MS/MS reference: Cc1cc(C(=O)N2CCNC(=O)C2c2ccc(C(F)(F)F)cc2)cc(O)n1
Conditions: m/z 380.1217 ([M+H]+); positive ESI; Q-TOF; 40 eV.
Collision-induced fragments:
317.073 21 C16H11F2N2O3+
262.067 21
234.072 13
224.076 30 C11H10F2N2O+
179.082 100 C9H11N2O2+
136.040 78
109.052 29 C6H7NO+
108.045 37
